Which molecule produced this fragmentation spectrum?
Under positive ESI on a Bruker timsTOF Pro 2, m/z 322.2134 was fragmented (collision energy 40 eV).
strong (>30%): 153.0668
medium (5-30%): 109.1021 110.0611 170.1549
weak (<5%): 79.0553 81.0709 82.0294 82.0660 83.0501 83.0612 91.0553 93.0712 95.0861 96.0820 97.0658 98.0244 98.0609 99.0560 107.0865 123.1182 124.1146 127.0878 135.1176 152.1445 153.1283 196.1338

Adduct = [M+H]+
Neutral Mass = 321.2052
Precursor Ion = C17H28N3O3+
Fragments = 170.1549 C10H20NO+; 153.0668 C7H9N2O2+; 110.0611 C6H8NO+; 109.1021 C8H13+; 81.0709 C6H9+
Formula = C17H27N3O3
Rdbe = 6
Groups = urea
Name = N-[2-(3-methyl-1,2-oxazol-5-yl)ethyl]-1-(propan-2-yl)-7-oxa-2-azaspiro[3.5]nonane-2-carboxamide
Smiles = Cc1cc(CCNC(=O)N2CC3(CCOCC3)C2C(C)C)on1
